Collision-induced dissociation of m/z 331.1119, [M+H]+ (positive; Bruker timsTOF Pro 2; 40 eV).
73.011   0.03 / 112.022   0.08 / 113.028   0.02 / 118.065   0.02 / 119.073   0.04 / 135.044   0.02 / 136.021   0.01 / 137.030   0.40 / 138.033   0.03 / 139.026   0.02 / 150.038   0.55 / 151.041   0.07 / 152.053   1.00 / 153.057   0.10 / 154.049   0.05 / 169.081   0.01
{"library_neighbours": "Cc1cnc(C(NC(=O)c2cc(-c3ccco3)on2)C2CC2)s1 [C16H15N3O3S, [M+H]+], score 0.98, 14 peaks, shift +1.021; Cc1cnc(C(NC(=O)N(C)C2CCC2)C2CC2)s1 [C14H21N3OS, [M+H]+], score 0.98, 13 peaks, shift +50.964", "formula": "C17H18N2O3S", "precursor_ion": "C17H19N2O3S+", "groups": "carboxylic acid, amide, benzene ring, thiazole", "smiles": "Cc1cnc(C(NC(=O)Cc2ccc(C(=O)O)cc2)C2CC2)s1"}
